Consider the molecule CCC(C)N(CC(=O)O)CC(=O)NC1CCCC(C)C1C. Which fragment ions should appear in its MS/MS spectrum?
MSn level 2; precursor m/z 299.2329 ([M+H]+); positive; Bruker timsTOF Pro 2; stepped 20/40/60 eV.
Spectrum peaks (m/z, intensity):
# high, above 30% of base peak
299.233 [C16H31N2O3+] 243.171 [C12H23N2O3+] 144.102 [C7H14NO2+] 197.166 [C11H21N2O+]
# mid, 5-30%
88.040 [C3H6NO2+] 253.228 [C15H29N2O+] 133.061 [C4H9N2O3+] 128.144 [C8H18N+] 111.117 [C8H15+] 87.056 [C3H7N2O+]
CCS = 179.7
